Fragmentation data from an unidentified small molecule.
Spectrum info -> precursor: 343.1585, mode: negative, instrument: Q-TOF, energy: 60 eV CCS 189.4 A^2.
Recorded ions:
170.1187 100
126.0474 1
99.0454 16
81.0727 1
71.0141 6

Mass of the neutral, [M-H]- basis: 343.1585 + 1.0073 = 344.1658 Da
How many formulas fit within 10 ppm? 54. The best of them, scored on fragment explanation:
C15H22F2N4O3 -0.6 ppm, 100%
C19H25N2O2P +1.2 ppm, 100%
C18H21FN4O2 +2.7 ppm, 100%
C10H20N10O4 -3.3 ppm, 100%
C21H20N4O +6.0 ppm, 100%
Coverage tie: C15H22F2N4O3 and C10H20N10O4. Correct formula C15H22F2N4O3, mass error -0.6 ppm, RDBE 6.
Working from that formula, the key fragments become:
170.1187 C9H16NO2-, loss of C6H5F2N3O
99.0454 C5H7O2-, loss of C10H14F2N4O
71.0141 C3H3O2-, loss of C12H18F2N4O
Which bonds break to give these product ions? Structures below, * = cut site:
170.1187 *NC(C)C1CC(C(=O)O)C1(C)C
99.0454 *C(C(=O)O)C(*)(C)C
71.0141 *CC(*)C(=O)O
Formula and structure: C15H22F2N4O3; C1(C)(C)C(C(=O)O)CC1C(C)NC(=O)Nc1cnn(C)c1C(F)F
